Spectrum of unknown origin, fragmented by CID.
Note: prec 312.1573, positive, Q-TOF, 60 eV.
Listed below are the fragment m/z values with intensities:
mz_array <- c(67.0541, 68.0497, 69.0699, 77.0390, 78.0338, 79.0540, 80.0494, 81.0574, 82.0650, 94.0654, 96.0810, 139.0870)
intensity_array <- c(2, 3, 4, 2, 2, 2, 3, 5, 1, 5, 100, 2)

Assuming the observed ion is [M+H]+, M is 312.1573 - 1.0073 = 311.1500 Da.
formula_candidates=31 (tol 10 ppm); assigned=C15H17N7O; error=+1.8 ppm; rdbe=11
Peak-by-peak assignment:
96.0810 C6H10N+, loss of C9H8N6O
94.0654 C6H8N+, loss of C9H10N6O
81.0574 C5H7N+, loss of C10H11N6O
69.0699 C5H9+, loss of C10H9N7O
Putative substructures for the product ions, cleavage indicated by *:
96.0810 *CC1CCCN1C*
94.0654 *CC1CCCN1C*
What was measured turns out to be c1ccc(-c2noc(CN3CCCC3Cn3cncn3)n2)nc1, i.e. C15H17N7O.
